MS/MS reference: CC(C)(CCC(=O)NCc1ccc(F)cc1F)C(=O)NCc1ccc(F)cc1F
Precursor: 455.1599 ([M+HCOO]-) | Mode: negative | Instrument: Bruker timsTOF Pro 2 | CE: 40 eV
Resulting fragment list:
# dominant
149.028 176.052 245.110
# intermediate
120.025 121.077 125.041 138.036 192.082 218.099 220.115 246.094 262.049 262.113 265.117 369.141 389.149
